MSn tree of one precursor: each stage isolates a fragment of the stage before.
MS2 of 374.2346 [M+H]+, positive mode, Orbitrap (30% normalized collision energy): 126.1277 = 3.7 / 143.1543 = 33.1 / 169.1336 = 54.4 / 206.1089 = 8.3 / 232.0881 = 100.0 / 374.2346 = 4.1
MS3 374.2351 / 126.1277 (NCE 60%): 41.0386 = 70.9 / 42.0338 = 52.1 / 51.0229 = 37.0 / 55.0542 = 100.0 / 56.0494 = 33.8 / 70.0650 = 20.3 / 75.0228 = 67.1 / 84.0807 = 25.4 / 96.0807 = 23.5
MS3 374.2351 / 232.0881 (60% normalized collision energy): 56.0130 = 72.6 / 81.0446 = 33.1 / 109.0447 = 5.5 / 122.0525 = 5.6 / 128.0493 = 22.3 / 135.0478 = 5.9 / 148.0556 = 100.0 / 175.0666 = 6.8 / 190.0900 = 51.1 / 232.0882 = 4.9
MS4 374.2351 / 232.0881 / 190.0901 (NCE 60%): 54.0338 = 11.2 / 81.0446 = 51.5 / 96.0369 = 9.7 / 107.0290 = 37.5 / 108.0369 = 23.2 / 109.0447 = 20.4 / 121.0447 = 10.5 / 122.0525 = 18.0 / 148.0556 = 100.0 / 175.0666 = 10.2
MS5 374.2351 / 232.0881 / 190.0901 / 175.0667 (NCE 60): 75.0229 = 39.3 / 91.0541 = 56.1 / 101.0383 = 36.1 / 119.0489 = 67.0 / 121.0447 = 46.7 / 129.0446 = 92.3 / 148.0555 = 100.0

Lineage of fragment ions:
C20H29FN5O+, minus C12H13FN4O gives C8H16N+
C20H29FN5O+, minus C8H18N2 gives C12H11FN3O+, minus CNO gives C11H11FN2+, minus CH3 gives C10H8FN2+
Question: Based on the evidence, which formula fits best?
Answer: C20H28FN5O
Question: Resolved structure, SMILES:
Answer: CCCN1CCC(CNC(=O)NCc2ccc(-n3ccnc3C)c(F)c2)C1
